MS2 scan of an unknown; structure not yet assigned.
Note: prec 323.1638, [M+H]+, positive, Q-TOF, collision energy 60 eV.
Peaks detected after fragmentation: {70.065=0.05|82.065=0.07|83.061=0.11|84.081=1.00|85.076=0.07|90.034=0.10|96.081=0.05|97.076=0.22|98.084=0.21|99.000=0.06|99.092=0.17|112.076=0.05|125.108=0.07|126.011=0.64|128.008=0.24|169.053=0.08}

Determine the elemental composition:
C16H23ClN4O
Annotated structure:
O=C1NCCCCC1N1CCN(Cc2ccc(Cl)cn2)CC1
